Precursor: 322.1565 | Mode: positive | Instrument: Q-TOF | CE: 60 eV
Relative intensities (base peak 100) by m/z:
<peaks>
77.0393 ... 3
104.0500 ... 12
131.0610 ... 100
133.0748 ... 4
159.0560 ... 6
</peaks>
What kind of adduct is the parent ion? [M+H]+. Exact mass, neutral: 321.1477. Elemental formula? C19H19N3O2. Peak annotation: 159.0560 C9H7N2O+; 131.0610 C8H7N2+; 104.0500 C7H6N+. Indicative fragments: 77.0393 = phenyl. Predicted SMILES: CC1COc2ccccc2CN1C(=O)Cc1c[nH]c2ncccc12.
